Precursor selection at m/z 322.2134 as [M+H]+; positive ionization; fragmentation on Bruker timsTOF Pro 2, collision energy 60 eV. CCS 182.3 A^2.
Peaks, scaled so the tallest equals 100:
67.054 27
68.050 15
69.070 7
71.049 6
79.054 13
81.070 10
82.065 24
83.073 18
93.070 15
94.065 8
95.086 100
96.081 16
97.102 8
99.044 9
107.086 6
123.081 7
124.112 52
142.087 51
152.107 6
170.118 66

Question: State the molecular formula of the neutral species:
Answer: C17H27N3O3
Question: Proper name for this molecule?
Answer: 1-[(5-cyclohexyl-1,2,4-oxadiazol-3-yl)methyl]-2,6-dimethylpiperidine-4-carboxylic acid
Question: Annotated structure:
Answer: CC1CC(C(=O)O)CC(C)N1Cc1noc(C2CCCCC2)n1
